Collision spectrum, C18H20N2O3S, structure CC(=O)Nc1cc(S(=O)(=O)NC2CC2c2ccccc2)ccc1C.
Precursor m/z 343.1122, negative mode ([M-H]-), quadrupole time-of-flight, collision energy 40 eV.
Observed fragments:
HIGH (>30%) at m/z 147.069 [C9H9NO-]; 148.077 [C9H10NO-].
MID (5-30%) at m/z 105.059 [C7H7N-]; 106.067 [C7H8N-]; 122.061; 169.020 [C7H7NO2S-]; 170.027 [C7H8NO2S-]; 184.031 [C7H8N2O2S-]; 211.017 [C8H7N2O3S-]; 212.038 [C9H10NO3S-].
LOW (<5%) at m/z 132.045 [C8H6NO-]; 164.069; 301.104 [C16H17N2O2S-].
CCS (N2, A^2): 179.4
